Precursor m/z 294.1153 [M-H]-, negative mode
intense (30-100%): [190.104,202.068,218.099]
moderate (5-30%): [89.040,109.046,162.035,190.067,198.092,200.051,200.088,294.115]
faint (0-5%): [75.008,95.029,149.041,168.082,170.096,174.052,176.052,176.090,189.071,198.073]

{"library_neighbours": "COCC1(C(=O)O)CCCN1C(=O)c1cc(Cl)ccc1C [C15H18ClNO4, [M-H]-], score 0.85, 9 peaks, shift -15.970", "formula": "C15H18FNO4", "groups": "carboxylic acid; amide; methoxy; benzene ring; pyrrolidine; aryl fluoride", "smiles": "COCC1(C(=O)O)CCCN1C(=O)c1cccc(F)c1C", "name": "1-(3-fluoro-2-methylbenzoyl)-2-(methoxymethyl)pyrrolidine-2-carboxylic acid", "instrument": "Bruker timsTOF Pro 2", "collision_energy": "20/40/60 eV combined", "ccs": "163.7"}
